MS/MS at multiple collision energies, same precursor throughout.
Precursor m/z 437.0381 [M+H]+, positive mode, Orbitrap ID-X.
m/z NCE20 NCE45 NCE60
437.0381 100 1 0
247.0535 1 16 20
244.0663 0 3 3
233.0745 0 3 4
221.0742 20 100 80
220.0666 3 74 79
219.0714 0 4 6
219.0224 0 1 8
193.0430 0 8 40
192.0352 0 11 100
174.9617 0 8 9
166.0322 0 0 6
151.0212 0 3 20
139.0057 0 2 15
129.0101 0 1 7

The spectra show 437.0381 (C19H18ClN2O4S2+) as the strongest signal at low energy, with 192.0352 (C9H8N2OS+) taking its place at high energy.
Q: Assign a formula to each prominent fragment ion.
247.0535 C12H11N2O2S+, 221.0742 C11H13N2OS+, 220.0666 C11H12N2OS+, 193.0430 C9H9N2OS+, 192.0352 C9H8N2OS+
Which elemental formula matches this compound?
C19H17ClN2O4S2
Tentative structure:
C(C(=O)Nc1nc(-c2ccc(OCC)cc2)cs1)S(=O)(=O)c1ccc(Cl)cc1
